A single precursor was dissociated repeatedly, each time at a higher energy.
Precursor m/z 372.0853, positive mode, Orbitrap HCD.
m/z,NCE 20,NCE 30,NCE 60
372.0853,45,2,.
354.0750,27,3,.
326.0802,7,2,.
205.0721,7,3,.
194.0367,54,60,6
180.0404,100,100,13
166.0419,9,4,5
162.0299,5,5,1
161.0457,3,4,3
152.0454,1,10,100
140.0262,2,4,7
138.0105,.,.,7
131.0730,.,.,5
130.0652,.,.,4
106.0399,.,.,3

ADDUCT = [M+H]+
FRAGMENTS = 354.0750 C17H13ClN5O2+, 194.0367 C10H9ClNO+
FORMULA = C17H14ClN5O3
SMILES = O=C(NC1CCN(c2cccc(Cl)c2)C1=O)c1ccc2[nH]c(=O)[nH]c2n1
